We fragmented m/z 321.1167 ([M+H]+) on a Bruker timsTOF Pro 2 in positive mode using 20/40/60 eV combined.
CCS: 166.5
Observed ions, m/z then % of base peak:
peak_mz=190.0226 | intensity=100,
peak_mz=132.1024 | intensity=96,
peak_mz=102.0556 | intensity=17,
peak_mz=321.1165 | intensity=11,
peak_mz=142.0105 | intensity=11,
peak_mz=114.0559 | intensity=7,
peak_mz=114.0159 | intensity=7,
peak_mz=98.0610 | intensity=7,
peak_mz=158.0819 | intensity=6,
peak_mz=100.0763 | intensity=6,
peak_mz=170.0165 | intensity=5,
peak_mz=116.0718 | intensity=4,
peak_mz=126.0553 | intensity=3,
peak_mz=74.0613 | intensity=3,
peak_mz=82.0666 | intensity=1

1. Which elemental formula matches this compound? C12H15F3N4O3
2. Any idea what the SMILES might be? FC(F)(F)c1ccc(NC(=O)N2CCOC(COC)C2)nn1
3. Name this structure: 2-(methoxymethyl)-N-[6-(trifluoromethyl)pyridazin-3-yl]morpholine-4-carboxamide
